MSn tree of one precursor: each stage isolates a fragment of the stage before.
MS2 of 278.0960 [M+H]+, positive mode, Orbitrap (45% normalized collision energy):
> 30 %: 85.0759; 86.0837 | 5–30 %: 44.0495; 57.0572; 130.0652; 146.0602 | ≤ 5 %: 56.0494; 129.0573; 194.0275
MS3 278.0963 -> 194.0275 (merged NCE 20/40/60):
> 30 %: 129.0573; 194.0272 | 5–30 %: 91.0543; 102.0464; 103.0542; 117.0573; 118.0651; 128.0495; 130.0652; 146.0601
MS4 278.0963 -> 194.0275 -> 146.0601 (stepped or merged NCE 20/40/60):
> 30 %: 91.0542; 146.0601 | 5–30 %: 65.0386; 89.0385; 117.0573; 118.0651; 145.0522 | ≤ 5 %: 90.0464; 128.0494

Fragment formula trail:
C13H16N3O2S+ -(C4H8N2)-> C9H8NO2S+ -(OS)-> C9H8NO+
Question: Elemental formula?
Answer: C13H15N3O2S
Question: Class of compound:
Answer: Organoheterocyclic compounds / Isoquinolines and derivatives
Question: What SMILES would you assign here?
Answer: O=S(=O)(c1cccc2cnccc12)N1CCNCC1
Question: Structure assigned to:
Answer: C-1
